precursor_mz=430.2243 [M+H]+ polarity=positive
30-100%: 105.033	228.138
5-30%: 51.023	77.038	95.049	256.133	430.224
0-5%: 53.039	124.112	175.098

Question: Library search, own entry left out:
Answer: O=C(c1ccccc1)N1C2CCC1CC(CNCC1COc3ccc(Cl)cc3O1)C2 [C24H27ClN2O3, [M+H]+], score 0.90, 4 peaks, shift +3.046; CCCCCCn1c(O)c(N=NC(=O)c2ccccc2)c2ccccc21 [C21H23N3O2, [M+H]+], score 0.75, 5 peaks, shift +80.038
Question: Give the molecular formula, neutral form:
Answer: C25H27N5O2
Question: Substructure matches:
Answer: amide, benzene ring, pyrrolidine
Question: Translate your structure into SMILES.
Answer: c1ccc(-c2nncn2C)cc1NC(=O)C1CC2CCCCC2N1C(=O)c1ccccc1
Question: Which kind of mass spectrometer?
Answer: Orbitrap ID-X, MSn scans merged into one pseudo-MS2
Question: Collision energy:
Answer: merged NCE 20/30/40/60
